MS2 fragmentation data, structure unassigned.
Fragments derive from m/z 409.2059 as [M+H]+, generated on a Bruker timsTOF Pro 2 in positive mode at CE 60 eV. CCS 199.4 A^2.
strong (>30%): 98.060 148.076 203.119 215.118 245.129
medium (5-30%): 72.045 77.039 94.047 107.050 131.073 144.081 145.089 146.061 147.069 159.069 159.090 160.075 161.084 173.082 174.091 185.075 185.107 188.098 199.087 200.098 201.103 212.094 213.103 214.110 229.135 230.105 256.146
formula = C20H26F2N4O3
smiles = C(C(=O)NCC(F)F)N1CCOCC1c1c(C)nn(-c2cccc(OC)c2)c1C
